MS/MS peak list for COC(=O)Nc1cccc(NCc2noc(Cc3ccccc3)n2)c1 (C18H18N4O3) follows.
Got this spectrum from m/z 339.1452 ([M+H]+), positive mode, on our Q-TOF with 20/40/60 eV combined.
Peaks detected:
big peaks (over 30%): 91.055 [C7H7+]	160.051	161.083 [C8H9N4+]	162.068	172.051 [C9H6N3O+]	189.077 [C9H9N4O+]	221.104 [C10H13N4O2+]	339.146 [C18H19N4O3+]
CCS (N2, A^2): 187.5
